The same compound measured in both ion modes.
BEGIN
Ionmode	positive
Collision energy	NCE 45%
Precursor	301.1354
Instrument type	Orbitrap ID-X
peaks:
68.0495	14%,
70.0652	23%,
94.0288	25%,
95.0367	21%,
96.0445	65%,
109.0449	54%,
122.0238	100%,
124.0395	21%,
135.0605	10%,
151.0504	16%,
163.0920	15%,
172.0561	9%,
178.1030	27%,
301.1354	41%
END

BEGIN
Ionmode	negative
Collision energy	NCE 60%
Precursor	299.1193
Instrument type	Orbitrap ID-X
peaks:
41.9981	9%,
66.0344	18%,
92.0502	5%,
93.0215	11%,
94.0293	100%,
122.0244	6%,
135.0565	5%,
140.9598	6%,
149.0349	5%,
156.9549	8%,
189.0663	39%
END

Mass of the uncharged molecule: 300.1281 from 301.1354 as [M+H]+; 300.1266 from 299.1193 as [M-H]-.
{"formula": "C17H17FN2O2", "fragments": "from the [M-H]- precursor, 189.0663 C10H9N2O2-; 94.0293 C5H4NO-; 93.0215 C5H3NO-; 66.0344 C4H4N-; 41.9981 CNO-", "smiles": "O=C(c1cc[nH]c(=O)c1)N1CCC(Cc2ccc(F)cc2)C1"}
